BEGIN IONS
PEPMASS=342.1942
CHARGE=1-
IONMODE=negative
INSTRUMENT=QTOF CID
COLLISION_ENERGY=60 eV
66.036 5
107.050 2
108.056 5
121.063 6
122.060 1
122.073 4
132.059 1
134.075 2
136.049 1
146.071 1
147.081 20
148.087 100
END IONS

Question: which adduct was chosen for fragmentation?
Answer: [M-H]-
Question: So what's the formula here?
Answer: C18H25N5O2
Question: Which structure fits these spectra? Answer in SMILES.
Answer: C1CC1c1n[nH]c(C2CCC(CNC(=O)c3cc(C)n(C)c3C)O2)n1
